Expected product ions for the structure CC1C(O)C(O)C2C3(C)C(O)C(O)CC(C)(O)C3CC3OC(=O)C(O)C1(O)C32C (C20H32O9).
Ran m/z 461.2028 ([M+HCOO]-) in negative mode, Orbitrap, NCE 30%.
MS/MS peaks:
30-100%: m/z 44.9978,397.1846
5-30%: m/z 75.0082,325.2000,335.1841,379.1736,415.1949
